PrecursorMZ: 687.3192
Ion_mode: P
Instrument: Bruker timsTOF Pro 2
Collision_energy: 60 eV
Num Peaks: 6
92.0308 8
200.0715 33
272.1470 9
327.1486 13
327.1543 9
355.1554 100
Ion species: [2M+Na]+
Determine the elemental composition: C17H21FN4O2
